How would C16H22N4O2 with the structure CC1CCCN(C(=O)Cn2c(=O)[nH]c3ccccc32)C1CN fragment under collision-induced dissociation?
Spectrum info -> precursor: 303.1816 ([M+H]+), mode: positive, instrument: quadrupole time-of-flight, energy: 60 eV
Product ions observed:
147.056;42.4
119.061;100.0
112.113;7.2
96.081;3.5
95.086;5.3
93.070;2.4
92.050;11.4
Collision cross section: 170.7
